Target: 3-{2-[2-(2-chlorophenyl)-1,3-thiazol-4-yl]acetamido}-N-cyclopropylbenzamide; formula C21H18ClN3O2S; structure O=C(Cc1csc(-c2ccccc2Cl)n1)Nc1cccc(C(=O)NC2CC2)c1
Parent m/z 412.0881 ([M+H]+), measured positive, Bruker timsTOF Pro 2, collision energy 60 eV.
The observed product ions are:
92.0497 100
120.0448 88
207.9990 75
70.9951 66
138.0111 55
235.9936 27
146.0250 20
90.0339 16
Collision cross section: 192.2
